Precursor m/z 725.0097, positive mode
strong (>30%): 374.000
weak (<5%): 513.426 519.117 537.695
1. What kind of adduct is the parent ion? [2M+Na]+
2. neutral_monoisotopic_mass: 351.0099
3. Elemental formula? C13H15Cl2NO4S
4. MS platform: Bruker timsTOF Pro 2
5. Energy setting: 40 eV
6. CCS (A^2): 247.7
